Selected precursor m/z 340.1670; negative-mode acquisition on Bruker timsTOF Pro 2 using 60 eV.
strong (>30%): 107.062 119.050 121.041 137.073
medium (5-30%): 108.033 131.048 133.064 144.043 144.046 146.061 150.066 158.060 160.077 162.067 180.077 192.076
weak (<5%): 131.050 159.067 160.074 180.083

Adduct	[M-H]-
Formula	C19H23N3O3
Smiles	COc1ccc2c(c1)CCN(C(=O)c1c[nH]nc1C1CCOC1)CC2
Name	7-methoxy-3-[3-(oxolan-3-yl)-1H-pyrazole-4-carbonyl]-2,3,4,5-tetrahydro-1H-3-benzazepine
